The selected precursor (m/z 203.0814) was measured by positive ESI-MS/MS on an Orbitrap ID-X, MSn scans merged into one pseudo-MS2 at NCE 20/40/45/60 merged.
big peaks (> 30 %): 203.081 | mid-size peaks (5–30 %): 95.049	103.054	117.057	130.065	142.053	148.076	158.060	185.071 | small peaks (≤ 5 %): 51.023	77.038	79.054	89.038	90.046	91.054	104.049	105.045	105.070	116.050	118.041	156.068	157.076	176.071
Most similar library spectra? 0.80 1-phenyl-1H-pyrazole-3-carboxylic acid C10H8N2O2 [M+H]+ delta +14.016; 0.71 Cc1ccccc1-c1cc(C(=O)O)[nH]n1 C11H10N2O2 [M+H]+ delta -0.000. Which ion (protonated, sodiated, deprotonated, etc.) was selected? [M+H]+. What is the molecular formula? C11H10N2O2. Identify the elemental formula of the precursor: C11H11N2O2+. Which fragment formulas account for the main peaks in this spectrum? 185.071 C11H9N2O+; 142.053 C9H6N2+; 103.054 C8H7+; 95.049 C6H7O+. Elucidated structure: Cc1ccc(-n2ccnc2)c(C(=O)O)c1. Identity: 2-(1H-imidazol-1-yl)-5-methylbenzoic acid.
